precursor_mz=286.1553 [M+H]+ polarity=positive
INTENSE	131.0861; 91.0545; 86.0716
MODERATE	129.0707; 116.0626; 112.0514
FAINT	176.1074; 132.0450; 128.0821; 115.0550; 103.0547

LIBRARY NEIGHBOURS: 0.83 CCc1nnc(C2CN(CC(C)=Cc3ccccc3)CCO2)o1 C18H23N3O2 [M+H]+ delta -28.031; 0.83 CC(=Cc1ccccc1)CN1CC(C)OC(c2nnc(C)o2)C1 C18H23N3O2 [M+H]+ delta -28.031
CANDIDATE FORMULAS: C16H19N3O2 (+1.0 ppm), C9H19N9S (-1.4 ppm), C10H25Cl2N5 (-2.4 ppm), C14H24NO3P (-4.8 ppm), C8H24ClN7S (-7.8 ppm); 22 CHNOPSFCl formulas within 10 ppm
FORMULA: C16H19N3O2
DIAGNOSTIC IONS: 91.0545 = benzyl/tropylium
RDBE: 9
SMILES: CC(=O)NCCc1noc(C(c2ccccc2)C2CC2)n1
NAME: N-(2-{5-[cyclopropyl(phenyl)methyl]-1,2,4-oxadiazol-3-yl}ethyl)acetamide
INSTRUMENT: Bruker timsTOF Pro 2
COLLISION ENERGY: 40 eV
CCS: 166.5
